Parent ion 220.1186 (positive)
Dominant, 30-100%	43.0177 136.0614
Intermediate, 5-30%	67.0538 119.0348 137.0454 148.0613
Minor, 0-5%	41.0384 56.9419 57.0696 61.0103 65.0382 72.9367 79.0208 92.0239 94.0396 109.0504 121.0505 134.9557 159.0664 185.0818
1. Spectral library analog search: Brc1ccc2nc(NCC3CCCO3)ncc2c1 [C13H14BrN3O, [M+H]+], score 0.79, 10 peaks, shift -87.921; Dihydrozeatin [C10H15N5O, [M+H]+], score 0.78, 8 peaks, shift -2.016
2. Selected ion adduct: [M+H]+
3. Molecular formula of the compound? C10H13N5O
4. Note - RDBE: 7
5. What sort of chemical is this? Organoheterocyclic compounds > Imidazopyrimidines
6. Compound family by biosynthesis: Alkaloids > Pseudoalkaloids
7. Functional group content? alcohol; imidazole; pyrimidine
8. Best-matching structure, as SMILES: CC(=CCNc1ncnc2nc[nH]c12)CO
9. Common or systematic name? trans-Zeatin
10. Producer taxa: Zea mays, Solanum lycopersicum and others
11. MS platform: Orbitrap ID-X
12. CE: NCE 60%
